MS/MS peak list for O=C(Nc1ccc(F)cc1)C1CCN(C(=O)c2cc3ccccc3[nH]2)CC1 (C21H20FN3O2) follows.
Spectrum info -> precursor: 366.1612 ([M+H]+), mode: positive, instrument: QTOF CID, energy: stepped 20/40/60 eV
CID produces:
366.162   17 | 255.113   7 | 249.104   18 | 227.118   2 | 223.125   71 | 206.097   4 | 205.113   3 | 162.071   5 | 144.045   100 | 138.035   3 | 130.065   5 | 116.050   27 | 112.076   76 | 110.040   5 | 94.066   5 | 89.039   24 | 84.081   19
